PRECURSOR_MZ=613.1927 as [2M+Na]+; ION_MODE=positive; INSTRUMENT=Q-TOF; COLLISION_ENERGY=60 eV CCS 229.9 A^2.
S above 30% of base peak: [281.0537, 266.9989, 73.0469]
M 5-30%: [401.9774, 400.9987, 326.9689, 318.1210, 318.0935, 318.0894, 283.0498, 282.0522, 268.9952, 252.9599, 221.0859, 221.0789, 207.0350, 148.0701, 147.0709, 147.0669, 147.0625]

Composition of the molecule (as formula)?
C15H15F2NO3
What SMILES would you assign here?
O=C(O)C1CC1C(=O)NC(c1cc(F)ccc1F)C1CC1
